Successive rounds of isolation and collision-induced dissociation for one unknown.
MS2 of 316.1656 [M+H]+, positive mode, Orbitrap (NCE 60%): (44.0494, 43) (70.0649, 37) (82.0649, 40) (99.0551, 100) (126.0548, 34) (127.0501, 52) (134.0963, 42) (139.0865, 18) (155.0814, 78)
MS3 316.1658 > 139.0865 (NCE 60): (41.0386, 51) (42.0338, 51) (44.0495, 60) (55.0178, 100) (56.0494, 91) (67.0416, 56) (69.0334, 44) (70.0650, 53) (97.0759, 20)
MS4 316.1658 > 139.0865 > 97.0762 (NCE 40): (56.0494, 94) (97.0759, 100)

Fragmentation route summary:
C17H22N3O3+ -(C10H11NO2)-> C7H11N2O+ -(C2H2O)-> C5H9N2+
1. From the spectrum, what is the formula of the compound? C17H21N3O3
2. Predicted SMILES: CC1Cc2ccccc2N1C(=O)CCCN1C(=O)CN(C)C1=O
